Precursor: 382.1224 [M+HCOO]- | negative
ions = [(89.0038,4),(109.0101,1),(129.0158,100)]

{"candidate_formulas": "C9H17F2N9OS (-0.8 ppm), C16H17F2N3O3 (+1.2 ppm), C14H22F2NO4P (-3.7 ppm), C13H21F2N3O3S (-8.8 ppm); 61 CHNOPSFCl formulas within 10 ppm", "formula": "C16H17F2N3O3", "smiles": "c1cc(CNC(=O)NCCOc2ccc(F)c(F)c2)cc(OC)n1", "instrument": "Bruker timsTOF Pro 2", "collision_energy": "20/40/60 eV combined", "ccs": "192.9"}
